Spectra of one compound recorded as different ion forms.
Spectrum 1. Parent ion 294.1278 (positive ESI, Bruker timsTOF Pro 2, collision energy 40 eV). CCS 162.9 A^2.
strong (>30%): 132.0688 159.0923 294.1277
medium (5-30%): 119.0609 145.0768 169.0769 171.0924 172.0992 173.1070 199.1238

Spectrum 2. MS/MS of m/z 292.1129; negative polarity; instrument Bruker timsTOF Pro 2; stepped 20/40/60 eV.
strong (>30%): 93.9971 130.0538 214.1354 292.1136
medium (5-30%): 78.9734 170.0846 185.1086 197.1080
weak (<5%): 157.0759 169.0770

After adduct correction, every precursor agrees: 293.1205 from 294.1278 as [M+H]+, 293.1202 from 292.1129 as [M-H]-.
FORMULA	C14H19N3O2S
FRAGMENTS	from the [M-H]- precursor, 214.1354 C13H16N3-, 185.1086 C12H13N2-, 130.0538 C8H6N2-, 93.9971 CH4NO2S-, 78.9734 HNO2S-
SMILES	c12ccccc1nc(CC1CCN(S(C)(=O)=O)CC1)[nH]2
